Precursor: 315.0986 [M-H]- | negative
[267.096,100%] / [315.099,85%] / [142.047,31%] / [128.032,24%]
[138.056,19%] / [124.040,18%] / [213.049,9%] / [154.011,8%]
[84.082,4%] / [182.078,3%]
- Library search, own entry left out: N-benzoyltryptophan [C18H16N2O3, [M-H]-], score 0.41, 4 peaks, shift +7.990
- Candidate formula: C14H18F2N2O2S
- Identify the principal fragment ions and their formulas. 267.096 C13H13F2N2O2-; 213.049 C9H7F2N2O2-; 154.011 C7H2F2NO-; 142.047 C7H6F2N-; 138.056 C7H8NO2-; 128.032 C6H4F2N-; 124.040 C6H6NO2-; 84.082 C5H10N-
- Which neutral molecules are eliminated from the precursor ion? CH4S (methanethiol) to 267.096
- Predicted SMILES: CCC(CSC)N(C)C(=O)C(=O)Nc1cc(F)cc(F)c1
- Compound: N'-(3,5-difluorophenyl)-N-methyl-N-[1-(methylsulfanyl)butan-2-yl]ethanediamide
- MS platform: Bruker timsTOF Pro 2
- CE: 20 eV
- CCS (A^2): 169.1
